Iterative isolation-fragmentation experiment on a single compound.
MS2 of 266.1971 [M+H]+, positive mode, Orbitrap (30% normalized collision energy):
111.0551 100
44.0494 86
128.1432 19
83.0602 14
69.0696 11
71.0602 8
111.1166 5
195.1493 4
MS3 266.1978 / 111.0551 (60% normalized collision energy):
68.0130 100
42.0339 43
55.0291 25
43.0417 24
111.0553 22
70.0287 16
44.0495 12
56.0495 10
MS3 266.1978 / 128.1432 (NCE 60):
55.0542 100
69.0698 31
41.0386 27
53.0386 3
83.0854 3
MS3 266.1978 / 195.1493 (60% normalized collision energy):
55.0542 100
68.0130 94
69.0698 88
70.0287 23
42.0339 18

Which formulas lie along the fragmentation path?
C13H24N5O+, minus C5H6N4O gives C8H18N+
Formula	C13H23N5O
Smiles	O=C(NCCC1CCCCC1)c1cn(CCN)nn1
